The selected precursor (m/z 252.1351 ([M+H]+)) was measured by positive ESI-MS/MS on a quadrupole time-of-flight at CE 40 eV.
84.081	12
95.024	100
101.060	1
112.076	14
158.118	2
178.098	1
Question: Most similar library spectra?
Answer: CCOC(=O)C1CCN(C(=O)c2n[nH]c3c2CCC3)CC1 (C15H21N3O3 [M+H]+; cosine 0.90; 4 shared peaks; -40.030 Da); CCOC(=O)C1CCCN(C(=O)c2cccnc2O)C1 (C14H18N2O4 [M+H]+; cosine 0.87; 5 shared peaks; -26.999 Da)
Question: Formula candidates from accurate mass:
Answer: C9H18FN3O4 (-1.2 ppm), C12H17N3O3 (+3.3 ppm), C11H22ClNO3 (-4.0 ppm), C10H19F2N3S (+4.2 ppm); 8 CHNOPSFCl formulas within 10 ppm
Question: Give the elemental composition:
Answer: C12H17N3O3
Question: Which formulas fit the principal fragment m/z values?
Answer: 112.076 C6H10NO+, 95.024 C4H3N2O+, 84.081 C5H10N+
Question: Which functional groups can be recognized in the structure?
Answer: ester; amide; piperidine; pyrazole
Question: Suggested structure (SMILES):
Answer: CCOC(=O)C1CCCN(C(=O)c2cc[nH]n2)C1
